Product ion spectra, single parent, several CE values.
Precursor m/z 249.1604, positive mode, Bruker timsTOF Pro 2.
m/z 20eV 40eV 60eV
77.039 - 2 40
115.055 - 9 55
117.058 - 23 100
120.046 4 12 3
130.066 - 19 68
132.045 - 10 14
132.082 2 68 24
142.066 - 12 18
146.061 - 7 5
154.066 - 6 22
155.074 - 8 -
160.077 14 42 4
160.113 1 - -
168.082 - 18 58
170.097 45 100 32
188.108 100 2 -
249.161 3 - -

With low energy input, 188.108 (C12H14NO+) is the prominent product ion; with high energy input, 117.058 (C8H7N+) is.
adduct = [M+H]+
formula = C14H20N2O2
name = 2-[(cyclobutylmethyl)amino]-N-(2-hydroxyethyl)benzamide
smiles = O=C(NCCO)c1ccccc1NCC1CCC1
